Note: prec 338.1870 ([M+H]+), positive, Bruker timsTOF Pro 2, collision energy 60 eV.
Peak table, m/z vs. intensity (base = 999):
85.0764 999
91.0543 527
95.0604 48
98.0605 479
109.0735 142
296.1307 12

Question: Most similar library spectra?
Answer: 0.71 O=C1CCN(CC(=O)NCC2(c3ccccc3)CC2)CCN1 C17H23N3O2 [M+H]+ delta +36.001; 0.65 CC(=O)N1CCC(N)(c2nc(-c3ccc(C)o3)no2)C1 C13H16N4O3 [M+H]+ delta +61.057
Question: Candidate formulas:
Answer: C20H23N3O2 (+2.1 ppm), C19H28ClNO2 (-3.4 ppm), C17H27N3O2S (-7.9 ppm); 30 CHNOPSFCl formulas within 10 ppm
Question: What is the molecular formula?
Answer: C20H23N3O2
Question: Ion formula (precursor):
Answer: C20H24N3O2+
Question: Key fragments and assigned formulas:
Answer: 98.0605 C5H8NO+, 95.0604 C5H7N2+, 91.0543 C7H7+, 85.0764 C4H9N2+
Question: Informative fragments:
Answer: 91.0543 = benzyl/tropylium
Question: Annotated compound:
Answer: N-benzyl-2-(5-oxo-1,4-diazepan-1-yl)-N-phenylacetamide
Question: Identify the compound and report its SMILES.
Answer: O=C1CCN(CC(=O)N(Cc2ccccc2)c2ccccc2)CCN1
